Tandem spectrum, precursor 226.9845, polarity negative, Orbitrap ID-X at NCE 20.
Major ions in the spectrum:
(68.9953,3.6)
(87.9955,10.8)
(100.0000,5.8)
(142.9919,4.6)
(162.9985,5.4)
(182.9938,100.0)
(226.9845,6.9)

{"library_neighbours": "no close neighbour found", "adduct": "[M-H]-", "candidate_formulas": "C7H2F2N4OS (+0.2 ppm), C6H4ClF3N2O2 (+1.9 ppm), C11H7Cl2F (+3.9 ppm); 9 CHNOPSFCl formulas within 5 ppm", "formula": "C6H4ClF3N2O2", "smiles": "c1(Cl)c(C(=O)O)nn(C)c1C(F)(F)F", "name": "4-chloro-1-methyl-5-(trifluoromethyl)-1H-pyrazole-3-carboxylic acid"}
